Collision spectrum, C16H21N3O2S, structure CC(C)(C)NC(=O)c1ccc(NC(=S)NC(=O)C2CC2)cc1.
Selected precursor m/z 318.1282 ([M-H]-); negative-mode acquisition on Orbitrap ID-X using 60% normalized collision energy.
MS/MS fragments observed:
41.998 <20%>
57.975 <91%>
84.045 <72%>
92.050 <27%>
109.040 <100%>
117.045 <12%>
134.006 <62%>
160.051 <4%>
191.118 <13%>
216.113 <6%>
233.075 <5%>
259.144 <10%>
